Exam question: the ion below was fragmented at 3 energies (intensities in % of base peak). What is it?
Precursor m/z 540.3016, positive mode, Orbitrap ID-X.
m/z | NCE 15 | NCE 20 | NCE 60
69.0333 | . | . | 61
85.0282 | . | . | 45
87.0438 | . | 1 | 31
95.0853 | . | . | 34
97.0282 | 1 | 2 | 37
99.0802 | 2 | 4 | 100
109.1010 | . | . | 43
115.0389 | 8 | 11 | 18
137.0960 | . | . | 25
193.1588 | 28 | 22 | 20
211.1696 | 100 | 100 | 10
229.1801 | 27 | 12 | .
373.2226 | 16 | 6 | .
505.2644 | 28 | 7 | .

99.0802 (C6H11O+) becomes the base peak at high energy, while 211.1696 (C13H23O2+) holds that role at low energy.
adduct: [M+NH4]+
formula: C24H42O12
class: Carbohydrates and carbohydrate conjugates
smiles: CC1CCC2(O1)C(C)(C)CC(OC1OC(COC3OCC(O)(CO)C3O)C(O)C(O)C1O)CC2(C)O
